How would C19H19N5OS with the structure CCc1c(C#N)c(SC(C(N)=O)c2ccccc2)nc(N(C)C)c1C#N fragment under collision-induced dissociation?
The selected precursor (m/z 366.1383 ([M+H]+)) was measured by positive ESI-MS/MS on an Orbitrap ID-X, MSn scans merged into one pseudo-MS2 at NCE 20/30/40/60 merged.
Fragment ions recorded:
51.0230	7
77.0386	10
79.0542	35
91.0542	2
95.0492	8
106.0651	100
121.0107	54
134.0599	44
170.0715	6
171.0793	3
183.0668	16
184.0746	3
243.0704	4
249.0358	3
277.0548	3
288.1375	5
292.0783	5
321.1173	33
366.1387	3
